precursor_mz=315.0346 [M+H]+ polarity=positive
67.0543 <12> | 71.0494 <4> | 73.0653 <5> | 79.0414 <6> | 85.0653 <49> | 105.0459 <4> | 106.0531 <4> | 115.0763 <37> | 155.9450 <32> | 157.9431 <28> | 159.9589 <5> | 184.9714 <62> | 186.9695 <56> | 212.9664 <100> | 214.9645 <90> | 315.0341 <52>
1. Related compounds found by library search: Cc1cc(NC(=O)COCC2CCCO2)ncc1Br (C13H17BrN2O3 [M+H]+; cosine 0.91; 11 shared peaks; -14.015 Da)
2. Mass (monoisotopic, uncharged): 314.0266
3. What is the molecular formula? C12H15BrN2O3
4. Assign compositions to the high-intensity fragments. 212.9664 C7H6BrN2O+, 184.9714 C6H6BrN2+, 85.0653 C5H9O+
5. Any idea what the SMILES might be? Brc1ccc(NC(=O)COCC2CCCO2)nc1
6. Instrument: Bruker timsTOF Pro 2
7. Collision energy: stepped 20/40/60 eV
8. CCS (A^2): 158.8
